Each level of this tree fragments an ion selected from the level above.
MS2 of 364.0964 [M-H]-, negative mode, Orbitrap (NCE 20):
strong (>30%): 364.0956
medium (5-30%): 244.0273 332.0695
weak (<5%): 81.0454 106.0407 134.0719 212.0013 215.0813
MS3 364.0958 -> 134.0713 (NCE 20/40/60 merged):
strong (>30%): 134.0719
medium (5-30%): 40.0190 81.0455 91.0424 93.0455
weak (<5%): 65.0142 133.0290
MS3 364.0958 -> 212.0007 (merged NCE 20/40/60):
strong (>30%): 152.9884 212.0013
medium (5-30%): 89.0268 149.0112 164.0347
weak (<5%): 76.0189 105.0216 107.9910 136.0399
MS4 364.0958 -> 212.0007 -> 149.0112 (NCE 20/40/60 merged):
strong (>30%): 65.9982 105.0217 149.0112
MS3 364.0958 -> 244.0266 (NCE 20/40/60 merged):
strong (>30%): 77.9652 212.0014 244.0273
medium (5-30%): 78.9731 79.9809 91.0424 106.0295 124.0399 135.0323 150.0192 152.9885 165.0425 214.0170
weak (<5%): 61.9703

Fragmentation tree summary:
C16H18N3O5S- -(C8H12N2O)-> C8H6NO4S-
FORMULA	C16H19N3O5S
SMILES	c12ccnn1CCC(NS(=O)(=O)c1cc(C(=O)OC)ccc1OC)C2
